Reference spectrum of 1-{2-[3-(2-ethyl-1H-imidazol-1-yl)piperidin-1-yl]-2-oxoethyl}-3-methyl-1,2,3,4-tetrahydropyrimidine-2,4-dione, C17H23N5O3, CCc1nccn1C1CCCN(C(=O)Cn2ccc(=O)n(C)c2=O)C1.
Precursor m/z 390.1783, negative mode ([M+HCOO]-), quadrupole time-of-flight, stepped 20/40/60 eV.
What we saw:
#m/z	RelativeIntensity
80.0374	2
95.0611	20
108.0091	3
125.0358	2
165.0318	3
248.1032	3
287.1512	35
344.1723	100
